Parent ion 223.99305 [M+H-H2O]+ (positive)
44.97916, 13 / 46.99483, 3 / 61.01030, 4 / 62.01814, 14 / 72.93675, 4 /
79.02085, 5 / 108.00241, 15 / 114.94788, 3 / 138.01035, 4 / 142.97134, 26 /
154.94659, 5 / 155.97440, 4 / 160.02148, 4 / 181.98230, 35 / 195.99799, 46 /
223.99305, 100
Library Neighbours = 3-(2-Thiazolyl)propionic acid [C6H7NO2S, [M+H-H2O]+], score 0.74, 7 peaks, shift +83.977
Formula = C10H8ClNO2S
Smiles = O=C(O)CCc1nc2cc(Cl)ccc2s1
Instrument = Orbitrap ID-X
Collision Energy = NCE 20/30/45/60 merged
